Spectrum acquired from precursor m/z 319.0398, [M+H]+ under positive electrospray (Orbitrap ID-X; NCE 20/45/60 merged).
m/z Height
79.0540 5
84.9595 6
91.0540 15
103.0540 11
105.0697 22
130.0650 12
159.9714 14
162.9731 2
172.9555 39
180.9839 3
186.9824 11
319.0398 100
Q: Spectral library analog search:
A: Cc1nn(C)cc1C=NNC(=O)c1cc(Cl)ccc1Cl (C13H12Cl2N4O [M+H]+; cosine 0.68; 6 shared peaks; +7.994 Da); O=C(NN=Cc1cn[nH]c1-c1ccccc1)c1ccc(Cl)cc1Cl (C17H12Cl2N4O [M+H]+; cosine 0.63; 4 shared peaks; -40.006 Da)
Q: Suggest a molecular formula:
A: C16H12Cl2N2O
Q: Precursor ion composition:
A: C16H13Cl2N2O+
Q: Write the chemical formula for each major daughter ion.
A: 186.9824 C7H5Cl2N2+; 105.0697 C8H9+; 103.0540 C8H7+; 91.0540 C7H7+; 79.0540 C6H7+
Q: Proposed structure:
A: Clc1ccc(-c2nnc(CCc3ccccc3)o2)c(Cl)c1
Q: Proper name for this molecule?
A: 2-(2,4-dichlorophenyl)-5-(2-phenylethyl)-1,3,4-oxadiazole
